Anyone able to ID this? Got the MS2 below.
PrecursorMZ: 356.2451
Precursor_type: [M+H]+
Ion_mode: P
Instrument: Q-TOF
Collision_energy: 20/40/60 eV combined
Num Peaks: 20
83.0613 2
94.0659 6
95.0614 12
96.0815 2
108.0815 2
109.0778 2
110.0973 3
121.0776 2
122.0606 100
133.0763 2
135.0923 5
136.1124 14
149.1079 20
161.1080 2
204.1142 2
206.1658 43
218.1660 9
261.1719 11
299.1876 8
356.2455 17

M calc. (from [M+H]+): 356.2451 - 1.0073 = 355.2378 Da
Only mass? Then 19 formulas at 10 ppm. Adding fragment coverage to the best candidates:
C17H30FN5O2 -1.5 ppm, 91%
C20H29N5O +1.7 ppm, 98%
C18H34N3O2P -2.9 ppm, 99%
C17H33N5OS -7.8 ppm, 90%
Equal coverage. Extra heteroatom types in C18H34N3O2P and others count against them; C20H29N5O stands (+1.7 ppm, RDBE 9).
Interpretation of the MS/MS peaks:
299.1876 C17H23N4O+, loss of C3H7N
261.1719 C14H21N4O+, loss of C6H9N
218.1660 C13H20N3+, loss of C7H10N2O
206.1658 C12H20N3+, loss of C8H10N2O
149.1079 C9H13N2+, loss of C11H17N3O
136.1124 C9H14N+, loss of C11H16N4O
122.0606 C7H8NO+, loss of C13H22N4
95.0614 C5H7N2+, loss of C15H23N3O
94.0659 C6H8N+, loss of C14H22N4O
Portions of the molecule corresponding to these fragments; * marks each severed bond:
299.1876 *CCCC(CNC(=O)c1ccc(C)n1C)C(*)c1ccnn1C
261.1719 *C(=O)NCC1CCCN(C2CC2)C1c1ccnn1C
218.1660 *CC1CCCN(C2CC2)C1c1ccnn1C
206.1658 *C1CCCN(C2CC2)C1c1ccnn1C
The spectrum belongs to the C20H29N5O compound Cc1ccc(C(=O)NCC2CCCN(C3CC3)C2c2ccnn2C)n1C.
